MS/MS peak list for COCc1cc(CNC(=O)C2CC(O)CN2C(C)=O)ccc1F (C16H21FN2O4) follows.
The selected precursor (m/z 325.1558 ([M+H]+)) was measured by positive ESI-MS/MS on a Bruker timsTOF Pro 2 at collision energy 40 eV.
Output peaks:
86.060 <1000> = C4H8NO+
123.061 <632> = C8H8F+
206.098 <250> = C12H13FNO+
128.071 <220> = C6H10NO2+
68.049 <122> = C4H6N+
138.072 <116> = C8H9FN+
153.072 <55> = C9H10FO+
159.081 <53>
103.054 <53> = C8H7+
186.091 <50> = C12H12NO+
131.086 <47>
223.125 <35> = C12H16FN2O+
139.055 <25> = C8H8FO+
168.081 <21> = C12H10N+
